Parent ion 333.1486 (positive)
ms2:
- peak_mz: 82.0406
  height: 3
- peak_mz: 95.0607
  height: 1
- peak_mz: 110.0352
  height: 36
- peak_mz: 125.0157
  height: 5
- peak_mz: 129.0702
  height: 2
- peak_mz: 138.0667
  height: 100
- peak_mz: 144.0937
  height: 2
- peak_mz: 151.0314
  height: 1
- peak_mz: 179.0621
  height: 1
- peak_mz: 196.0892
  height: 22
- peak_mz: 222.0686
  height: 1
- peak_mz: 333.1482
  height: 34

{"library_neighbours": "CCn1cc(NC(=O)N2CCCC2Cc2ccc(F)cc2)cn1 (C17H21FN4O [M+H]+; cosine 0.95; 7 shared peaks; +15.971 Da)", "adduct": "[M+H]+", "neutral_mass": "332.1404", "formula": "C17H21ClN4O", "fragments": "196.0892 C11H15ClN+, 138.0667 C6H8N3O+, 125.0157 C7H6Cl+, 110.0352 C4H4N3O+, 82.0406 C3H4N3+", "diagnostic_ions": "125.0157 = chlorobenzyl", "groups": "urea, benzene ring, piperidine, pyrazole, aryl chloride", "smiles": "n1cc(NC(=O)N2CCC(c3ccc(Cl)cc3)CC2)cn1CC", "instrument": "Bruker timsTOF Pro 2", "collision_energy": "stepped 20/40/60 eV", "ccs": "192.5"}
